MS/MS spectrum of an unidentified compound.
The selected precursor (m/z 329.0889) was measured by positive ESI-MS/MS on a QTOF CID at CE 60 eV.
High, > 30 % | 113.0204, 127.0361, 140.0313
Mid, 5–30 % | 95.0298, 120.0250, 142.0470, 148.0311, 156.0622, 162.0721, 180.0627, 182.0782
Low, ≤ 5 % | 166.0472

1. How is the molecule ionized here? [M+H]+
2. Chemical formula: C13H14F2N4O2S
3. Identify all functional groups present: aniline nitrogen; sulfonamide; benzene ring; pyrrolidine; pyrazole; aryl fluoride
4. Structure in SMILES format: n1cc(S(=O)(=O)NC2CCN(c3ccc(F)cc3F)C2)c[nH]1
5. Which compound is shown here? N-[1-(2,4-difluorophenyl)pyrrolidin-3-yl]-1H-pyrazole-4-sulfonamide
